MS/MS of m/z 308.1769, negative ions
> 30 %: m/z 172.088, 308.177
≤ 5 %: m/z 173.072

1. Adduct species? [M-H]-
2. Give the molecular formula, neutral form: C19H23N3O
3. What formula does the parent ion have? C19H22N3O-
4. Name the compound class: Diazanaphthalenes / Benzodiazines
5. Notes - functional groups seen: amide, benzene ring
6. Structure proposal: Cc1nc2ccc(NC(=O)CC3CC4CCC3C4)cc2nc1C
7. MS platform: Orbitrap ID-X, MSn scans merged into one pseudo-MS2
8. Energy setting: NCE 20/40/60 merged
